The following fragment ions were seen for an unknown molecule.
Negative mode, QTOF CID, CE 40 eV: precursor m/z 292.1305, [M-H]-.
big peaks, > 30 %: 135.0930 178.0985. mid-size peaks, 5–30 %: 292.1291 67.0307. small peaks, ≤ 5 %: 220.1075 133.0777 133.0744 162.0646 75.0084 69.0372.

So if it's [M-H]-, the molecule itself is 292.1305 + 1.0073 = 293.1378 Da.
My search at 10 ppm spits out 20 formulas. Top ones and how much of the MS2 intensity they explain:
C14H19N3O4 +0.8 ppm, 99%
C8H20N7O3P +4.3 ppm, 99%
C12H16FN7O -7.7 ppm, 97%
C12H18F3N3O2 +9.1 ppm, 98%
C10H15N9O2 +9.9 ppm, 99%
Fragments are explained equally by C14H19N3O4 and C10H15N9O2; identified formula C14H19N3O4 (+0.8 ppm, RDBE 7).
Assign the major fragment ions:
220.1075 C11H14N3O2-, loss of C3H4O2
178.0985 C9H12N3O-, loss of C5H6O3
135.0930 C8H11N2-, loss of C6H7NO4
133.0777 C8H9N2-, loss of C6H9NO4
67.0307 C3H3N2-, loss of C11H15NO4
Explained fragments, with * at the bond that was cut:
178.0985 *NC(=O)c1ccn(C2CCCC2)n1
135.0930 *c1ccn(C2CCCC2)n1
133.0777 *c1ccn(C2CCCC2)n1
67.0307 *c1ccn(*)n1
Result: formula C14H19N3O4, SMILES O=C(NC1CCOC1C(=O)O)c1ccn(C2CCCC2)n1
